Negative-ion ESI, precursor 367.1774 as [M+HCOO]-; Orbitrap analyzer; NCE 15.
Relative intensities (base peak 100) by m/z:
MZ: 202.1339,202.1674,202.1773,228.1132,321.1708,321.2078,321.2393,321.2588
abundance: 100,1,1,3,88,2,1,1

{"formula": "C19H22N4O", "smiles": "CCC(C)C(NC(=O)Nc1ccccc1)c1nc2ccccc2[nH]1"}
